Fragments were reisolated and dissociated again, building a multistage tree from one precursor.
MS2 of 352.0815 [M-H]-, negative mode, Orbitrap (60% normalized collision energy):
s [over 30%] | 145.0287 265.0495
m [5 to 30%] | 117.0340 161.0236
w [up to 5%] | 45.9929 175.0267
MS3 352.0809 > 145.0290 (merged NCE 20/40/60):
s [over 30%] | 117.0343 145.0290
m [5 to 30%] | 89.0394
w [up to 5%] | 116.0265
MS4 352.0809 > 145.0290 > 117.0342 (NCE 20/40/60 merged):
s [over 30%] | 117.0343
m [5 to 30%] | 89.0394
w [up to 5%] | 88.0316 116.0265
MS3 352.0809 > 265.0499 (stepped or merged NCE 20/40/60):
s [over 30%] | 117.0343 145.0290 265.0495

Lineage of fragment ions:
C19H14NO6- -(C10H9NO4)-> C9H5O2- -(CO)-> C8H5O-
C19H14NO6- -(C3H5NO2)-> C16H9O4-
Q: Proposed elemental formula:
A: C19H15NO6
Q: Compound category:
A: Hydroxycoumarins
Q: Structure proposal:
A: CC(=O)CC(c1ccc([N+](=O)[O-])cc1)c1c(O)c2ccccc2oc1=O
Q: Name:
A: Acenocoumarol
